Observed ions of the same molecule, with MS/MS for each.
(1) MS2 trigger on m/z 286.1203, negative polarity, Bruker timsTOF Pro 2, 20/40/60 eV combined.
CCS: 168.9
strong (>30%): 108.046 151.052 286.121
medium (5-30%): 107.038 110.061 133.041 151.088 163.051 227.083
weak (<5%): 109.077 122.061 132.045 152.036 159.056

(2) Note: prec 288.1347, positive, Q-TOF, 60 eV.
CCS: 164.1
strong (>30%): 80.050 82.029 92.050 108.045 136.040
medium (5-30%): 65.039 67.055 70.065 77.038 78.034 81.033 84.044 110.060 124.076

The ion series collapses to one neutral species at 287.1276 from 286.1203 as [M-H]-, 287.1274 from 288.1347 as [M+H]+.
- Identify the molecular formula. C15H17N3O3
- Main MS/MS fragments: from the [M-H]- precursor, 151.088 C8H11N2O-; 151.052 C7H7N2O2-; 110.061 C6H8NO-; 108.046 C6H6NO-; 107.038 C6H5NO-
- Inferred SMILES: Cc1cc(C2CCCN2C(=O)c2cncc(C)c2O)on1
